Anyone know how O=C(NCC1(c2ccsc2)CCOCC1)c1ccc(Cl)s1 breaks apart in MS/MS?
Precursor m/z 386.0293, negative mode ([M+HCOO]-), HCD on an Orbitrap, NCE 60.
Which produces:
**Large (above 30% of base peak)** 80.980; 116.956
**Medium (5-30%)** 44.998
